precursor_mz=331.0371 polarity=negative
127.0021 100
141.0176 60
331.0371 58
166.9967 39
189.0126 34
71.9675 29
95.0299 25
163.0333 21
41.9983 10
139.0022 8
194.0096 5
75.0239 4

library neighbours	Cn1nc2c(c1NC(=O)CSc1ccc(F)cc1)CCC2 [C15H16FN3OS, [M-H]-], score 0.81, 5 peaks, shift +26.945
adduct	[M-H]-
neutral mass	332.0453
formula	C16H13FN2OS2
fragments	189.0126 C9H5N2OS-, 166.9967 C8H4FOS-, 163.0333 C8H7N2S-, 141.0176 C7H6FS-, 127.0021 C6H4FS-, 95.0299 C6H4F-, 71.9675 C2OS-, 41.9983 CNO-
smiles	Cc1nc2cc(NC(=O)CSc3ccc(F)cc3)ccc2s1
instrument	Orbitrap ID-X, MSn scans merged into one pseudo-MS2
collision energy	merged NCE 20/30/40/60
